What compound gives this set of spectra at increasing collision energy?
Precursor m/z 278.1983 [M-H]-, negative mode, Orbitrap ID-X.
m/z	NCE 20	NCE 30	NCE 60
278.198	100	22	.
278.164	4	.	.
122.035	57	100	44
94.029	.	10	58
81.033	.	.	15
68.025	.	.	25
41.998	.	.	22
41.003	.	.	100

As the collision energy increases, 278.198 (C14H24N5O-) gives way to 41.003 (C2HO-) as the dominant ion.
Elemental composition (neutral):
C14H25N5O
Compound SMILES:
CC(C)CC1CN(C)CCN1C(=O)CCc1cn[nH]n1
